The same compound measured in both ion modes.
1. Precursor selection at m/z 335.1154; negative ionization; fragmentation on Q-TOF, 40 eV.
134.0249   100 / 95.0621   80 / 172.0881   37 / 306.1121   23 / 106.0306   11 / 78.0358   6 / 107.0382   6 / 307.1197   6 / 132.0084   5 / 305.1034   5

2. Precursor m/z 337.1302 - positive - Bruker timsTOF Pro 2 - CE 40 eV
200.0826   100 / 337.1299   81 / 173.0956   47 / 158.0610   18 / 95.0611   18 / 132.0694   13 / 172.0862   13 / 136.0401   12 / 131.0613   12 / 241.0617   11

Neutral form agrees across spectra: 336.1227 from 335.1154 as [M-H]-, 336.1229 from 337.1302 as [M+H]+.
{"formula": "C18H16N4O3", "fragments": "from the [M-H]- precursor, 306.1121 C17H14N4O2-, 172.0881 C10H10N3-, 134.0249 C7H4NO2-, 106.0306 C6H4NO-, 95.0621 C5H7N2-", "smiles": "Cc1cc(C)n(-c2ccc(C(=O)Nc3ccc4c(c3)OCO4)cn2)n1", "name": "N-(1,3-dioxaindan-5-yl)-6-(3,5-dimethyl-1H-pyrazol-1-yl)pyridine-3-carboxamide"}
